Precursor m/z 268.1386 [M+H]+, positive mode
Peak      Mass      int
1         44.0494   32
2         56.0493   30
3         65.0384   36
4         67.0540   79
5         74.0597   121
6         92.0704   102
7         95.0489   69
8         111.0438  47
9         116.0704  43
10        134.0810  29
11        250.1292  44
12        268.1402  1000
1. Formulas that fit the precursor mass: C11H20ClF2N3 (-0.2 ppm), C10H21NO7 (-1.8 ppm), C9H16F3N5O (+2.4 ppm), C11H22FNO3S (+3.3 ppm)
2. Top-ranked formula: C10H21NO7
3. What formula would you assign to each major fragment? 250.1292 C10H20NO6+; 116.0704 C5H10NO2+; 111.0438 C6H7O2+; 92.0704 C3H10NO2+; 74.0597 C3H8NO+
4. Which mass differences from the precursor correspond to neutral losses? H2O (water) to 250.1292
5. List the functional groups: alcohol; secondary amine
6. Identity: voglibose
7. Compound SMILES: OCC(CO)NC1CC(O)(CO)C(O)C(O)C1O
8. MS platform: Orbitrap ID-X, MSn scans merged into one pseudo-MS2
9. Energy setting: stepped or merged NCE 20/40/45/60
